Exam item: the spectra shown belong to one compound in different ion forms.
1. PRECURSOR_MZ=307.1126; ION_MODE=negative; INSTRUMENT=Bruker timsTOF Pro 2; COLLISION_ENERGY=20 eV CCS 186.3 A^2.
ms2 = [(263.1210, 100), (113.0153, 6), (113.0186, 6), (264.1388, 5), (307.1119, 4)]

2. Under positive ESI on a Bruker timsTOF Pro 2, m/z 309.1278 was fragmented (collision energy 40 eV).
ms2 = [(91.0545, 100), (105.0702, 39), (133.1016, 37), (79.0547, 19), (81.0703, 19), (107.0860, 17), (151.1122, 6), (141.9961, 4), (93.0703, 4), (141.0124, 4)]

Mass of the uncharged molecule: 308.1199 from 307.1126 as [M-H]-, 308.1205 from 309.1278 as [M+H]+.
Q: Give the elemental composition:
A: C15H20N2O3S
Q: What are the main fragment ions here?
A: from the [M-H]- precursor, 263.1210 C14H19N2OS-, 113.0186 C4H5N2S-
Q: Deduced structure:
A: O=C(O)c1csc(CNC(=O)C2CC2C2CCCCC2)n1
Q: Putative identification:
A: 2-{[(2-cyclohexylcyclopropyl)formamido]methyl}-1,3-thiazole-4-carboxylic acid
